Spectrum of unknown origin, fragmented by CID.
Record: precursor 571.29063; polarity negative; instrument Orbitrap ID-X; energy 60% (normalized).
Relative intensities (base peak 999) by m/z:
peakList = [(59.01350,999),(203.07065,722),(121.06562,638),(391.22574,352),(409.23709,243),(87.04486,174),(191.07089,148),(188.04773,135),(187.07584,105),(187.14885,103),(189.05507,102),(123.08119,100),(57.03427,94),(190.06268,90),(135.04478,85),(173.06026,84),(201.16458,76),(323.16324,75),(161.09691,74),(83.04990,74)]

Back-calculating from [M+HCOO]-, 571.29063 - 44.9982 yields a neutral mass of 526.2924 Da.
Got 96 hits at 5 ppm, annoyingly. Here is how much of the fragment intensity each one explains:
C31H42O7 -1.2 ppm, 98%
C28H34N10O +1.4 ppm, 100%
C30H45F3S2 +1.8 ppm, 100%
Candidate C31H42O7 preferred (-1.2 ppm, RDBE 11); candidates such as C28H34N10O achieve the same coverage only with more heteroatom kinds.
Product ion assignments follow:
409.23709 C26H33O4-, loss of C6H10O5
391.22574 C26H31O3-, loss of C6H12O6
203.07065 C12H11O3-, loss of C20H32O6
191.07089 C11H11O3-, loss of C21H32O6
188.04773 C11H8O3-, loss of C21H35O6
187.07584 C12H11O2-, loss of C20H32O7
121.06562 C8H9O-, loss of C24H34O8
87.04486 C4H7O2-, loss of C28H36O7
59.01350 C2H3O2-, loss of C30H40O7; acetate or sugar cross-ring ion
The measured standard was Helvolinic acid (C31H42O7), SMILES CC12C=CC(=O)C(C)C1C(O)C(=O)C1(C)C2CCC2C(=C(CCC=C(C)C)C(=O)O)C(OC(C)=O)CC21C.
What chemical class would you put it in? Steroids and steroid derivatives / Steroid esters
Taxa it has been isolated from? Chaetomidium setosum, Cephalosporium caerulens
